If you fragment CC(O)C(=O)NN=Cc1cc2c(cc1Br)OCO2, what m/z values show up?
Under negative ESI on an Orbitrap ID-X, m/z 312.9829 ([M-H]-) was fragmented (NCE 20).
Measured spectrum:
312.9828 51 C11H10BrN2O4-
240.9615 6 C8H6BrN2O2-
88.0397 18 C3H6NO2-
78.9182 100 Br-
